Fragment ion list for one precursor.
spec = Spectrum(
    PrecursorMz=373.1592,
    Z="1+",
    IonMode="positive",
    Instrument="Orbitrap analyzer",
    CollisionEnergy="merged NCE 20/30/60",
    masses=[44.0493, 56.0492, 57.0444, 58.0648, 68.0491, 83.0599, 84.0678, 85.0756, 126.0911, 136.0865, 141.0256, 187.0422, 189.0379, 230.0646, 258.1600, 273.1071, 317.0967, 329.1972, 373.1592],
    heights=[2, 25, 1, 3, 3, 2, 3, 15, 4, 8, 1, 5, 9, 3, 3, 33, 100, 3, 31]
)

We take [M+H]+, so the intact neutral weighs 373.1592 - 1.0073 = 372.1519 Da.
At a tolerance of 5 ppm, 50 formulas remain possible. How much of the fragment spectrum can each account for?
C15H19F3N6O2 -0.6 ppm, 98%
C18H18F2N6O +2.4 ppm, 98%
C11H26FN6O3PS +2.8 ppm, 98%
Although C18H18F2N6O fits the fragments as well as C15H19F3N6O2 does, the formula is C15H19F3N6O2 (-0.6 ppm, RDBE 8).
My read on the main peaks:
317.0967 C11H12F3N6O2+, loss of butene (C4H8)
273.1071 C10H12F3N6+, loss of a Boc group, as isobutene + CO2 (C5H8O2)
189.0379 C6H4F3N4+, loss of C9H16N2O2
126.0911 C7H12NO+, loss of C8H8F3N5O
85.0756 C4H9N2+, loss of C11H11F3N4O2
84.0678 C4H8N2+, loss of C11H12F3N4O2
58.0648 C3H8N+, loss of C12H12F3N5O2
56.0492 C3H6N+, loss of C12H14F3N5O2
Everything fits CC(C)(C)OC(=O)N1CCN(c2ccc3nnc(C(F)(F)F)n3n2)CC1, a C15H19F3N6O2 molecule.
